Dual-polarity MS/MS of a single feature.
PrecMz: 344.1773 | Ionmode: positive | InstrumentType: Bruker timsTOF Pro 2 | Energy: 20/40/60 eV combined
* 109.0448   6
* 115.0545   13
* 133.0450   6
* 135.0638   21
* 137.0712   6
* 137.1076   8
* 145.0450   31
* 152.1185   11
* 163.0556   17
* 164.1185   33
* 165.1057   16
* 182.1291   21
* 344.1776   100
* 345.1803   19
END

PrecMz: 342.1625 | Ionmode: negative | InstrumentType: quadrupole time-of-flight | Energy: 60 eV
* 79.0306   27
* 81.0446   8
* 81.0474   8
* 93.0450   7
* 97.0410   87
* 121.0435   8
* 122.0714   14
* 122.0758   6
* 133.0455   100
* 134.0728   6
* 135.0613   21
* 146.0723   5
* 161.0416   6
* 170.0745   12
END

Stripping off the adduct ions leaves 343.1700 from 344.1773 as [M+H]+; 343.1698 from 342.1625 as [M-H]-.
Molecular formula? C19H22FN3O2. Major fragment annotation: from the [M-H]- precursor, 135.0613 C9H8F-, 133.0455 C9H6F-, 122.0714 C6H8N3-, 97.0410 C4H5N2O-, 79.0306 C4H3N2-. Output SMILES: CCn1ccnc1C1OCCC1NC(=O)C1CC1c1ccc(F)cc1.
